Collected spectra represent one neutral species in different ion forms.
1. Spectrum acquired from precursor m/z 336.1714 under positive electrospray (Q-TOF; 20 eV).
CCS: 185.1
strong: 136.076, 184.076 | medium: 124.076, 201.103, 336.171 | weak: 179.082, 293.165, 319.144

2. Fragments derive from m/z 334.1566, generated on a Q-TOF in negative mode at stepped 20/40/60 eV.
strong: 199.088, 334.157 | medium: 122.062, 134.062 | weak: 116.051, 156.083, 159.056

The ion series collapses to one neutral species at 335.1641 from 336.1714 as [M+H]+, 335.1639 from 334.1566 as [M-H]-.
formula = C20H21N3O2
fragments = from the [M+H]+ precursor, 319.144 C20H19N2O2+; 201.103 C12H13N2O+; 184.076 C12H10NO+; 136.076 C8H10NO+; 124.076 C7H10NO+
smiles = C=CCn1cc(C(=O)NCc2c(C)cc(C)[nH]c2=O)c2ccccc21
